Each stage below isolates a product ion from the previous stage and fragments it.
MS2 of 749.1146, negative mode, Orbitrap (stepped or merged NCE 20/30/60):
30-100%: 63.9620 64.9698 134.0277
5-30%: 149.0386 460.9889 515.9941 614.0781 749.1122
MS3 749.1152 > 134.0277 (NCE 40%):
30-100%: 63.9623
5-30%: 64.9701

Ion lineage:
C33H30Cl2F3N6O3S2- -(C29H22Cl2F3N5OS)-> C4H8NO2S-
1. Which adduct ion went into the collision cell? [M-H]-
2. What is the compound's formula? C33H31Cl2F3N6O3S2
3. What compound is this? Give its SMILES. O=C(NN1CCCCC1)c1nn(-c2ccc(Cl)cc2Cl)c(-c2ccc(C#Cc3ccc(C(F)(F)F)cc3)s2)c1CNS(=O)(=O)N1CCCC1
4. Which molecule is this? CB1-IN-1
